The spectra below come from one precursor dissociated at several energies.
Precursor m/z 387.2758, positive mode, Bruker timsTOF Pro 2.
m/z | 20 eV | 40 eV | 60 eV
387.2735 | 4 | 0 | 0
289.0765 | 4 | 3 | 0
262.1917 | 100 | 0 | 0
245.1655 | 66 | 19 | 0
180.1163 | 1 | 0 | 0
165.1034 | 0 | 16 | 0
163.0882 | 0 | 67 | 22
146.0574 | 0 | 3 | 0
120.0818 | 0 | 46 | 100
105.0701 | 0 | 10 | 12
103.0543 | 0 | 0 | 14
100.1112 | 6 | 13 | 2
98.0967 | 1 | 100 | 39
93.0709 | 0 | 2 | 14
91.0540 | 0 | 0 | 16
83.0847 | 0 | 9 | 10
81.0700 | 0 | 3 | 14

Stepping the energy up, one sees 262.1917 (C15H24N3O+) lose its lead to 120.0818 (C8H10N+).
ADDUCT: [M+H]+
FRAGMENTS: 262.1917 C15H24N3O+, 245.1655 C15H21N2O+, 165.1034 C9H13N2O+, 163.0882 C9H11N2O+, 120.0818 C8H10N+, 105.0701 C8H9+, 103.0543 C8H7+, 100.1112 C6H14N+
FORMULA: C22H34N4O2
SMILES: O=C(NCc1cccc(CNC(=O)NC2CCCCC2)c1)NC1CCCCC1
